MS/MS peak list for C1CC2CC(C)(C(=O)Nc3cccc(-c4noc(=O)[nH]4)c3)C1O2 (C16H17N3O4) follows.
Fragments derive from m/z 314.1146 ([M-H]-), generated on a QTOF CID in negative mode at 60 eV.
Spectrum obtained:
90.035: 0.249 <C6H4N->, 104.038: 0.602, 115.030: 0.078 <C7H3N2->, 131.049: 1.000 <C9H7O->, 132.056: 0.289 <C7H6N3->, 133.041: 0.756 <C7H5N2O->, 144.059: 0.213, 158.036: 0.792 <C8H4N3O->, 198.068: 0.089 <C11H8N3O->, 200.082: 0.112 <C11H10N3O->, 201.067: 0.095, 271.108: 0.124 <C15H15N2O3->
Collision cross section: 185.2
